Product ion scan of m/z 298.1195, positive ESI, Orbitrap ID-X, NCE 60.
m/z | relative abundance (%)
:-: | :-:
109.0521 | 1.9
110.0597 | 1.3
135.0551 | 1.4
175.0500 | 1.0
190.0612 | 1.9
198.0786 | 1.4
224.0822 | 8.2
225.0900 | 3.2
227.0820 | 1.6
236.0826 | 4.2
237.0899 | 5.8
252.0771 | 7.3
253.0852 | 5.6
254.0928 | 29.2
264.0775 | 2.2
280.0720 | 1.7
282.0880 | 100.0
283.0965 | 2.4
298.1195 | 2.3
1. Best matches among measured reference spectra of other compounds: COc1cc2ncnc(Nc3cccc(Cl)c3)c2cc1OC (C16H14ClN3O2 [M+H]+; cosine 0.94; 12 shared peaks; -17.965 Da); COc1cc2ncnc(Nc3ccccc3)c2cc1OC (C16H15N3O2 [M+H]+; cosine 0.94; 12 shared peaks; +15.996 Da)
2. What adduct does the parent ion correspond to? [M+H]+
3. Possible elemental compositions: C11H18F3N3OS (-0.1 ppm), C8H17ClFN7O2 (+2.0 ppm), C14H20NO4P (-2.6 ppm), C16H15N3O3 (+3.0 ppm); 13 CHNOPSFCl formulas within 5 ppm
4. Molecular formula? C16H15N3O3
5. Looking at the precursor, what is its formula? C16H16N3O3+
6. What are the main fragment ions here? 282.0880 C15H12N3O3+, 254.0928 C14H12N3O2+, 224.0822 C13H10N3O+
7. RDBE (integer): 11
8. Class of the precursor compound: Benzodiazines
9. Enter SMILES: COc1cc2ncnc(Nc3ccc(O)cc3)c2cc1OC
10. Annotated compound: JANEX-1
